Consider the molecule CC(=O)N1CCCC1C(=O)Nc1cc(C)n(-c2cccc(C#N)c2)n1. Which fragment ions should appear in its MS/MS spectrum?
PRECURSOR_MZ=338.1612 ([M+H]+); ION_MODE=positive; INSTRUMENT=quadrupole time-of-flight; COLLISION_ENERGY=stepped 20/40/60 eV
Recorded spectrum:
338.1616|10 C18H20N5O2+
320.1511|6 C18H18N5O+
296.1510|3 C16H18N5O+
223.0988|6 C13H11N4+
199.0985|4 C11H11N4+
140.0712|40 C7H10NO2+
112.0767|100 C6H10NO+
70.0666|38 C4H8N+
